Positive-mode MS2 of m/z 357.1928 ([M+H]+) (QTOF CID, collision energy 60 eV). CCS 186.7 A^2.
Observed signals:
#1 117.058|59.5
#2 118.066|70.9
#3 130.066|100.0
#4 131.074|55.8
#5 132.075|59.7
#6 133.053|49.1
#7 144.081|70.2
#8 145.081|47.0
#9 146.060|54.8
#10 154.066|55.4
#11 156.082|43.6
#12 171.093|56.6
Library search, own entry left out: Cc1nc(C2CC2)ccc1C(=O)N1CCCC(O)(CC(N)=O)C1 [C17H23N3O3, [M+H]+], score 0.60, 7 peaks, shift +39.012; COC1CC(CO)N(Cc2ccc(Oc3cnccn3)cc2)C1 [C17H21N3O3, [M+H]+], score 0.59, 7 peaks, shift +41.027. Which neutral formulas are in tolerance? C13H30Cl2N6O (-0.8 ppm), C11H26ClFN8O2 (+1.1 ppm), C19H24N4O3 (+1.9 ppm), C16H34Cl2N2S (+10.0 ppm); 50 CHNOPSFCl formulas within 10 ppm. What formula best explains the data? C19H24N4O3. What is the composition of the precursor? C19H25N4O3+. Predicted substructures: amide; benzene ring. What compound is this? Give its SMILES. CCOC1COCC1n1cc(C(=O)N2c3ccccc3CC2(C)C)nn1.
